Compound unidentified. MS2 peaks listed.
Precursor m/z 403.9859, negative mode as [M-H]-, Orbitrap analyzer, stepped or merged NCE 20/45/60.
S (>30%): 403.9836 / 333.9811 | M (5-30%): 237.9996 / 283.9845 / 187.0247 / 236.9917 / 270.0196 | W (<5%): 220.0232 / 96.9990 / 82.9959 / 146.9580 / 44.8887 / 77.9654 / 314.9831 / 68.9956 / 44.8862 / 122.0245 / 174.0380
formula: C13H9F6NO3S2
smiles: S(=O)(=O)(Nc1ccc(C(O)(C(F)(F)F)C(F)(F)F)cc1)c1cccs1
